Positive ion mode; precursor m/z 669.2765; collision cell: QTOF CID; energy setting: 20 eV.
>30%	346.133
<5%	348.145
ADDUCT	[2M+Na]+
FORMULA	C19H18FN3O
PRECURSOR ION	C38H36F2N6NaO2+
